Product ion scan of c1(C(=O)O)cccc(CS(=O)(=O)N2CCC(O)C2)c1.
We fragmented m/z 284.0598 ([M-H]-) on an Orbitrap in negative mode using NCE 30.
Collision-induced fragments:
strong (>30%): 212.0380 63.9619
medium (5-30%): 284.0592 184.0431 155.0166 149.0237
weak (<5%): 240.0693 154.0088 134.0368
